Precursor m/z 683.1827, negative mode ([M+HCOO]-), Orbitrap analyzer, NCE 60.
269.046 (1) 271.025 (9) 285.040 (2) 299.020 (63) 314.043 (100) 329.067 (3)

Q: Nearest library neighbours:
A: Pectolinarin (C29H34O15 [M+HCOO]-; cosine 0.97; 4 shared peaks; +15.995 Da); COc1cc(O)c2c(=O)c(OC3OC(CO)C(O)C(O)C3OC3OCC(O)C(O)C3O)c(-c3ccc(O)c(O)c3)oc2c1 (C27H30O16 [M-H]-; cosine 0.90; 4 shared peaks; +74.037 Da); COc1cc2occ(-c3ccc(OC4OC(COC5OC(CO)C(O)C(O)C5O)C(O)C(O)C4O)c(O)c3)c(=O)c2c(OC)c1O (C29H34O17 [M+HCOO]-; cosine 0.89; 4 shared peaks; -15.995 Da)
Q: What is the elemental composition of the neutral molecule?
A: C29H34O16
Q: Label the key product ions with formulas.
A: 329.067 C17H13O7-; 314.043 C16H10O7-; 299.020 C15H7O7-; 271.025 C14H7O6-
Q: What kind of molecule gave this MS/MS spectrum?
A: Phenylpropanoids and polyketides / Flavonoids
Q: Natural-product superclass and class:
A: Shikimates and Phenylpropanoids / Flavonoids
Q: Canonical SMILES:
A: COc1cc(O)c2c(=O)c(OC3OC(COC4OC(C)C(O)C(O)C4O)C(O)C(O)C3O)c(-c3ccc(OC)c(O)c3)oc2c1
Q: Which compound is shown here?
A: Ombuoside
Q: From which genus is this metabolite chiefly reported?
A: Gynostemma
